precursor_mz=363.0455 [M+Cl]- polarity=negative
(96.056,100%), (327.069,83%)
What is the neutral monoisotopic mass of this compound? 328.0761
Predicted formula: C13H17ClN4O2S
What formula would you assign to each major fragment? 327.069 C13H16ClN4O2S-
Annotated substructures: sulfonamide; benzene ring; aryl chloride
What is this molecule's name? 4-Chloro-N-[2-(3,5-dimethyl-[1,2,4]triazol-1-yl)-propyl]-benzenesulfonamide
Tentative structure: c1(C)nc(C)n(C(C)CNS(=O)(=O)c2ccc(Cl)cc2)n1
Which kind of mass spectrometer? Orbitrap ID-X
Which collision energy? stepped or merged NCE 15/20/60
